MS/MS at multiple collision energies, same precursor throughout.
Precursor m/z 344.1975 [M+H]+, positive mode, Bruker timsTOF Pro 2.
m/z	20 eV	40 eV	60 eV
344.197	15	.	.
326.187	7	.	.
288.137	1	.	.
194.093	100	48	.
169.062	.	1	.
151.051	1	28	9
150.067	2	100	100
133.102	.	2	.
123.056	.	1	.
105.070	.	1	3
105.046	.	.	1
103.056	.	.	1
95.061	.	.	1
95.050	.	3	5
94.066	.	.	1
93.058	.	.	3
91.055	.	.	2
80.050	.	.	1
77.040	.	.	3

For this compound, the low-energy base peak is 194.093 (C9H12N3O2+) and the high-energy base peak is 150.067 (C7H8N3O+).
Question: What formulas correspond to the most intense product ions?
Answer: 194.093 C9H12N3O2+; 151.051 C7H7N2O2+; 150.067 C7H8N3O+
Question: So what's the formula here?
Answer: C19H25N3O3
Question: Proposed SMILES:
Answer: Cc1n[nH]c(=O)c(C(=O)NCCOc2cccc(C(C)(C)C)c2)c1C
